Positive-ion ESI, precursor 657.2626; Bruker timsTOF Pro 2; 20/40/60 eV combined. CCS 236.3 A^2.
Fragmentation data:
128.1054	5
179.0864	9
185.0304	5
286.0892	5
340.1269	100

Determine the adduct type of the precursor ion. [2M+Na]+
What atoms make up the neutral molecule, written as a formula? C16H19N3O4
What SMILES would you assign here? OCC1CCCCN1Cc1nc(-c2ccc3c(c2)OCO3)no1
